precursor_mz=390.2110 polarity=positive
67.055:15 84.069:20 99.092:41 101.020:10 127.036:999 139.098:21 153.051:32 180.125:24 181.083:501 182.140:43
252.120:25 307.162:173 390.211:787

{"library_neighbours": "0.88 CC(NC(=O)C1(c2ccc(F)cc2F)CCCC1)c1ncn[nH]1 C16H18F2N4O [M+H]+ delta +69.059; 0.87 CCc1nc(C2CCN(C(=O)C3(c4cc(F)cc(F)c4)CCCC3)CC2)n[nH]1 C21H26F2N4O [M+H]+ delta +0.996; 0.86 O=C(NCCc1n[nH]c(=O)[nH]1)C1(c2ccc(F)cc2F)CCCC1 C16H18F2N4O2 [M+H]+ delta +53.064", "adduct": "[M+H]+", "formula": "C20H25F2N5O", "groups": "amide, tertiary amine, benzene ring, piperazine, aryl fluoride", "smiles": "Cc1nc(CN2CCN(C(=O)C3(c4cc(F)cc(F)c4)CCCC3)CC2)n[nH]1", "name": "1-[1-(3,5-difluorophenyl)cyclopentanecarbonyl]-4-[(5-methyl-1H-1,2,4-triazol-3-yl)methyl]piperazine", "instrument": "Bruker timsTOF Pro 2", "collision_energy": "stepped 20/40/60 eV", "ccs": "194.9"}
